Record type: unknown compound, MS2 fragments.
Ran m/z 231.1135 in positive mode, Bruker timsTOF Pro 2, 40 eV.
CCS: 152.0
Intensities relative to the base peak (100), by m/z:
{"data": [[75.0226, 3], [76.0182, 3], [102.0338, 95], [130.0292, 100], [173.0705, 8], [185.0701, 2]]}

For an [M+H-CH3OH]+ ion, the uncharged species has mass 231.1135 + 31.0189 = 262.1324 Da.
At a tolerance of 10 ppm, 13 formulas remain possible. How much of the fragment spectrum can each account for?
C7H18N8OS 0.0 ppm, 50%
C14H18N2O3 +2.7 ppm, 100%
C9H19ClN6O +5.9 ppm, 52%
C8H19N6O2P +6.6 ppm, 55%
C7H15FN8O2 +8.5 ppm, 100%
Rather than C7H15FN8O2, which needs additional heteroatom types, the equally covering C14H18N2O3 is selected (+2.7 ppm, RDBE 7).
Observed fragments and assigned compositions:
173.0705 C10H9N2O+, loss of C3H6O
130.0292 C8H4NO+, loss of C5H11NO
102.0338 C7H4N+, loss of C6H11NO2
75.0226 C6H3+, loss of C7H12N2O2
Substructures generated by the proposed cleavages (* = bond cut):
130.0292 *C(=O)c1cccc(C#N)c1
102.0338 *c1cccc(C#N)c1
75.0226 *c1cccc(*)c1
Our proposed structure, COCCN(CCOC)C(=O)c1cccc(C#N)c1, matches the formula C14H18N2O3.
